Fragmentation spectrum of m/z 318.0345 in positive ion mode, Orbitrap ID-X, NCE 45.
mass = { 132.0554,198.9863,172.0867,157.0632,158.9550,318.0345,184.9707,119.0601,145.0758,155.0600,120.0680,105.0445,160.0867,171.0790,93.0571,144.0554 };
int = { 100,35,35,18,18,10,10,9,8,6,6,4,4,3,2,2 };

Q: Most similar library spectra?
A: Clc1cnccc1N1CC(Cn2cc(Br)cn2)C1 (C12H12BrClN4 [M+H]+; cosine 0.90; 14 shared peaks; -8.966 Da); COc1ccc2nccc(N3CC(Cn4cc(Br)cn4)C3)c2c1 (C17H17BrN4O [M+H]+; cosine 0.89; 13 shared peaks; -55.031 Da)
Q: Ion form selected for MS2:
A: [M+H]+
Q: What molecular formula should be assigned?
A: C13H12BrN5
Q: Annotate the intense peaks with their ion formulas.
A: 198.9863 C7H8BrN2+; 184.9707 C6H6BrN2+; 172.0867 C10H10N3+; 158.9550 C4H4BrN2+; 157.0632 C9H7N3+; 145.0758 C9H9N2+; 132.0554 C7H6N3+; 119.0601 C7H7N2+
Q: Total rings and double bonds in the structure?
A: 10
Q: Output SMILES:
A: N#Cc1cc(N2CC(Cn3cc(Br)cn3)C2)ccn1
